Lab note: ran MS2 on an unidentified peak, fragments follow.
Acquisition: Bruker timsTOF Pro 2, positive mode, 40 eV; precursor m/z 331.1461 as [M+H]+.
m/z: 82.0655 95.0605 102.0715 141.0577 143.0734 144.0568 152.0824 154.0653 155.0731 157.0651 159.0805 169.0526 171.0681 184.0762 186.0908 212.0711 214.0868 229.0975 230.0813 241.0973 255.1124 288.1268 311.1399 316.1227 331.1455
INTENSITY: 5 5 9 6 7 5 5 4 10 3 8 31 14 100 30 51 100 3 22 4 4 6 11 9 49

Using [M+H]+, the arithmetic 331.1461 - 1.0073 gives 330.1388 Da for M.
How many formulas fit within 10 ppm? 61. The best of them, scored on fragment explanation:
C11H19FN8OS +0.5 ppm, 99%
C18H19FN2O3 +2.6 ppm, 99%
C13H20ClFN6O +5.2 ppm, 92%
C12H20FN6O2P +5.7 ppm, 99%
Candidate C18H19FN2O3 preferred (+2.6 ppm, RDBE 10); candidates such as C11H19FN8OS achieve the same coverage only with more heteroatom kinds.
Here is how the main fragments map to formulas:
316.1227 C17H17FN2O3+, loss of a methyl radical (CH3)
311.1399 C18H19N2O3+, loss of hydrogen fluoride (FH)
212.0711 C13H10NO2+, loss of C5H10FNO
186.0908 C12H12NO+, loss of C6H8FNO2
184.0762 C12H10NO+, loss of C6H10FNO2
171.0681 C11H9NO+, loss of C7H11FNO2
169.0526 C11H7NO+, loss of C7H13FNO2
155.0731 C11H9N+, loss of C7H11FNO3
102.0715 C5H9FN+, loss of C13H11NO3
Annotation: COc1ccc(-c2cncc(C(=O)N3CC(F)CC3CO)c2)cc1, C18H19FN2O3
